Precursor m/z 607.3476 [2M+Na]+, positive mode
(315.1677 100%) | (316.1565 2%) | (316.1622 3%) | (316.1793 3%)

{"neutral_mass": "292.1787", "formula": "C16H24N2O3", "fragments": "315.1677 C16H24N2NaO3+", "instrument": "Bruker timsTOF Pro 2", "collision_energy": "20 eV", "ccs": "249.1"}
